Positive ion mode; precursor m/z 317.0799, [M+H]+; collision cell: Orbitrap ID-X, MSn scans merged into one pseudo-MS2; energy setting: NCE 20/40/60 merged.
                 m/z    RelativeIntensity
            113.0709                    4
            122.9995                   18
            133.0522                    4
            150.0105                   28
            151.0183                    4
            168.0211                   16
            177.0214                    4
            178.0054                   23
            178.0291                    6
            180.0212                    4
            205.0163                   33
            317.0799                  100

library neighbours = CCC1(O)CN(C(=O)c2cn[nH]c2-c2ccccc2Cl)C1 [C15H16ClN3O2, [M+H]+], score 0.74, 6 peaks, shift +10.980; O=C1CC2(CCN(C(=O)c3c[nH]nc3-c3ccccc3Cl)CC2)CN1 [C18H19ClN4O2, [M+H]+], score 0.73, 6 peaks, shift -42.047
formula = C15H13ClN4O2
fragments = 205.0163 C10H6ClN2O+, 177.0214 C9H6ClN2+, 122.9995 C7H4Cl+
groups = benzene ring; morpholine; pyrimidine; aryl chloride
smiles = Clc1ccc2c(c1)C=Nc1c(ncnc1N1CCOCC1)O2
name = 8-chloro-4-(4-morpholinyl)pyrimido[4,5-b][1,4]benzoxazepine
